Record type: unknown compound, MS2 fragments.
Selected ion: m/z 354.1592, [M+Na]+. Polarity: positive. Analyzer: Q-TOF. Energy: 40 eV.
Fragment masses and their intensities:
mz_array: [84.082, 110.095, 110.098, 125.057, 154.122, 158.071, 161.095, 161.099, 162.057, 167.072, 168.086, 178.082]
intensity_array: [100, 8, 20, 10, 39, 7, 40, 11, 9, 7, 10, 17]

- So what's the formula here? C18H22FN3O2
- Functional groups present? tertiary amine; benzene ring; aryl fluoride
- Give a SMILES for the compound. Cc1ccc(-c2noc(CN(CC3CCOC3)C3CC3)n2)cc1F
